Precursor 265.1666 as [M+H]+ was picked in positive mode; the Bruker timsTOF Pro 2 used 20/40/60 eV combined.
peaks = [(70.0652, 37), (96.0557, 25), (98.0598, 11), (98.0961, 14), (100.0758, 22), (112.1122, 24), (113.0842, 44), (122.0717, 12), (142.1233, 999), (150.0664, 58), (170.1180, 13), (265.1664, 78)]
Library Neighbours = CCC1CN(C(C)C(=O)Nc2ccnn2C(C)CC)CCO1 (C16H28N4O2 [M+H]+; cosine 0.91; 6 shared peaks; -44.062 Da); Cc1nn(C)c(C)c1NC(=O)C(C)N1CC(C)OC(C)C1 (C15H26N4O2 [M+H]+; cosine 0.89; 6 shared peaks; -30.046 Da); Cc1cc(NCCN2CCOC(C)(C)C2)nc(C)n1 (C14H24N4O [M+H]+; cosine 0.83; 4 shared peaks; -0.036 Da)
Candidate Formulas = C13H20N4O2 (+2.6 ppm), C11H25N2O3P (-3.6 ppm), C13H28OS2 (+4.4 ppm), C8H21ClN8 (+5.9 ppm); 7 CHNOPSFCl formulas within 10 ppm
Formula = C13H20N4O2
Diagnostic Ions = 100.0758 = methylene-morpholinium
Groups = amide; tertiary amine; morpholine; pyrimidine
Smiles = CCC1CN(C(C)C(=O)Nc2ncccn2)CCO1
